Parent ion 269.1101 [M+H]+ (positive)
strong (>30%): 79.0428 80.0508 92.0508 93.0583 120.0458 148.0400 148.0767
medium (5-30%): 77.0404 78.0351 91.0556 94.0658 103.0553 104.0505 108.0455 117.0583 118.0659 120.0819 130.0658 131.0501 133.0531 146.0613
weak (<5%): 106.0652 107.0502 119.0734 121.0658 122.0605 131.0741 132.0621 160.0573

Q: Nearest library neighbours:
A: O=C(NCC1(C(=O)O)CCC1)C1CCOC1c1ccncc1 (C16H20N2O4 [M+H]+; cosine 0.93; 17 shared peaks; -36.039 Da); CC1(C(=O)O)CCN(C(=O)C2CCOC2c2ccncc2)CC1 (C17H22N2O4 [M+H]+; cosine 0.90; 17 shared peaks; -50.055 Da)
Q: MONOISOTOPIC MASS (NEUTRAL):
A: 268.1023
Q: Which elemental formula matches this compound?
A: C13H14F2N2O2
Q: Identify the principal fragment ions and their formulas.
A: 148.0400 C8H6NO2+, 146.0613 C6H9FNO2+, 104.0505 C4H7FNO+
Q: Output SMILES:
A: c1cc(C2OCCC2C(=O)N2CC(F)(F)C2)ccn1
Q: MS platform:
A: Bruker timsTOF Pro 2
Q: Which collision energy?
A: 60 eV
Q: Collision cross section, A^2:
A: 161.2
